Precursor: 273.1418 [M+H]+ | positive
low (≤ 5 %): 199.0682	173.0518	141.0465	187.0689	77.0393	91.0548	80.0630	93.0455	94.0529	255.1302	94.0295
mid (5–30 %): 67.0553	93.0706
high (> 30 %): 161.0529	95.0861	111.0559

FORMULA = C13H18F2N2O2
FRAGMENTS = 199.0682 C9H9F2N2O+, 161.0529 C6H7F2N2O+, 95.0861 C7H11+, 67.0553 C5H7+
GROUPS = alcohol; pyridine
SMILES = CC1(CO)CCCC1Nc1ccc(OC(F)F)cn1
INSTRUMENT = Bruker timsTOF Pro 2
COLLISION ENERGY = 40 eV
